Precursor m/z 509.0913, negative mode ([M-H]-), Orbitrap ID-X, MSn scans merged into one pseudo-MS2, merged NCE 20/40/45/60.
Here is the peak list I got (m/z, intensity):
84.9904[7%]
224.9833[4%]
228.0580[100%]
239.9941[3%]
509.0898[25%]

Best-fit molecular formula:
C24H22ClF3N2O3S
Translate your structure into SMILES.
O=S(=O)(NCCCN1c2ccccc2CCc2ccc(Cl)cc21)c1ccc(OC(F)(F)F)cc1
What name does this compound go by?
RTC-5
